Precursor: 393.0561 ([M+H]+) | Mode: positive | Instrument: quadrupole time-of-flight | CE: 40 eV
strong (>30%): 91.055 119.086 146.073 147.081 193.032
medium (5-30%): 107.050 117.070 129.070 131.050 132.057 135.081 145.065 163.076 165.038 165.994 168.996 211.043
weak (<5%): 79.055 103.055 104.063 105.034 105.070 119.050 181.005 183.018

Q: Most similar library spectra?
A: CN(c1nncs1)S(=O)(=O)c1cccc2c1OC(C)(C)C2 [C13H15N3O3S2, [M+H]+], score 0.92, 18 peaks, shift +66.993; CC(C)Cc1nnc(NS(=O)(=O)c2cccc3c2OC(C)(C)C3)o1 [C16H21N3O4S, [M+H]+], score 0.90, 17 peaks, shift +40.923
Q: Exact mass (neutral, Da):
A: 392.0476
Q: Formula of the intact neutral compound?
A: C15H15F3N2O3S2
Q: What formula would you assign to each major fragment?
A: 211.043 C10H11O3S+; 168.996 C7H5O3S+; 147.081 C10H11O+; 146.073 C10H10O+; 145.065 C10H9O+; 132.057 C9H8O+; 117.070 C9H9+; 107.050 C7H7O+
Q: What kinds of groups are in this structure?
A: sulfonamide; benzene ring; thiazole; trifluoromethyl
Q: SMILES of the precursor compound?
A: CC1(C)Cc2cccc(S(=O)(=O)NCc3nc(C(F)(F)F)cs3)c2O1
